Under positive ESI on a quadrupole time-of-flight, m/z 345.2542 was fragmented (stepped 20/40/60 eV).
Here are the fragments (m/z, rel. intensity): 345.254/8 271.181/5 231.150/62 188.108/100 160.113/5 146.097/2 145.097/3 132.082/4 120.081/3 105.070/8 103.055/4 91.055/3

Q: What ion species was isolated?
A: [M+H]+
Q: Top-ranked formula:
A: C21H32N2O2
Q: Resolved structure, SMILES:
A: CC1(C)CC(NCc2ccc(CN3CCCC3=O)cc2)CC(C)(C)O1
Q: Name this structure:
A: 1-[(4-{[(2,2,6,6-tetramethyloxan-4-yl)amino]methyl}phenyl)methyl]pyrrolidin-2-one
